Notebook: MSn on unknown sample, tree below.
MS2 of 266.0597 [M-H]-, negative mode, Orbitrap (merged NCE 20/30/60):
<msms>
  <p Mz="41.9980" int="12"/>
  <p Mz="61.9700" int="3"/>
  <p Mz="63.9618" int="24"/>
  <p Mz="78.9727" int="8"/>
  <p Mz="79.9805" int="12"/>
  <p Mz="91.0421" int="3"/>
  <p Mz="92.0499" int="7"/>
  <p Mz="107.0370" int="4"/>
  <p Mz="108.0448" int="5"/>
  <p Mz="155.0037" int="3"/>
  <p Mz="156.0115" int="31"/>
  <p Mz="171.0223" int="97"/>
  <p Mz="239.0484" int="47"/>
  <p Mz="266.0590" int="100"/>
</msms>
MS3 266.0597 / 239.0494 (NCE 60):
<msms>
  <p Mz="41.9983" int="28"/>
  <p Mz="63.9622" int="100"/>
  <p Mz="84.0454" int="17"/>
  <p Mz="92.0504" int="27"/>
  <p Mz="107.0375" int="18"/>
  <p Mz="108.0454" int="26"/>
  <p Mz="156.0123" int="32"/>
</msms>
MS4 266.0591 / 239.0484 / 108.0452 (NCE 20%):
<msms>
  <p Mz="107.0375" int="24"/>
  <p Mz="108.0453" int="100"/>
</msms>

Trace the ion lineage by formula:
C11H12N3O3S-, minus CHN gives C10H11N2O3S-
Q: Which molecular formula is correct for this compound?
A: C11H13N3O3S
Q: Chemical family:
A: Benzenoids > Benzene and substituted derivatives > Benzenesulfonamides
Q: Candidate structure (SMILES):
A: c1(N)ccc(S(=O)(=O)Nc2onc(C)c2C)cc1
Q: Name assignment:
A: sulfisoxazole
